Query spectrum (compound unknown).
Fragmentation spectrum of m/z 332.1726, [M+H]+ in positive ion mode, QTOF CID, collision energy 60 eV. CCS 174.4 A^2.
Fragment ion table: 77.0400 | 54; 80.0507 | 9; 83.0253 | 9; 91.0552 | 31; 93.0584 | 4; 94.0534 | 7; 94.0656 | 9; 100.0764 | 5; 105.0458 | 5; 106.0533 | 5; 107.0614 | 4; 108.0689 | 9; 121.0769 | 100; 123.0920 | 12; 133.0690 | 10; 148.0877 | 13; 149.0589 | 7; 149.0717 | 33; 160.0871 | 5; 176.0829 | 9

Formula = C16H21N5O3
Smiles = CCc1nnc(C)cc1C(=O)N1CCOC(C)C1c1nc(C)no1
